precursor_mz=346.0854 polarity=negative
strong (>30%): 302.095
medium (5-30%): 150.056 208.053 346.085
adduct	[M-H]-
formula	C18H18ClNO4
precursor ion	C18H17ClNO4-
neutral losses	CO2 (carbon dioxide) to 302.095
rdbe	10
smiles	Cc1oc(CN(C)C(=O)C2(c3ccc(Cl)cc3)CC2)cc1C(=O)O
name	5-({1-[1-(4-chlorophenyl)cyclopropyl]-N-methylformamido}methyl)-2-methylfuran-3-carboxylic acid
instrument	Bruker timsTOF Pro 2
collision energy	20 eV
ccs	195.8
